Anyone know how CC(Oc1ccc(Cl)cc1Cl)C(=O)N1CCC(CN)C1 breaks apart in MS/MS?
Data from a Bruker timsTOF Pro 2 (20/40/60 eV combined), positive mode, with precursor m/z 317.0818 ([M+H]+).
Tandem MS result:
68.0508 76 C4H6N+
82.0663 316 C5H8N+
83.0742 464 C5H9N+
125.0161 41 C7H6Cl+
126.0921 73 C7H12NO+
127.1238 48 C7H15N2+
139.0998 47 C8H13NO+
155.1188 44 C8H15N2O+
156.1264 783 C8H16N2O+
188.9873 53 C8H7Cl2O+
299.0719 53 C14H17Cl2N2O+
317.0828 999 C14H19Cl2N2O2+
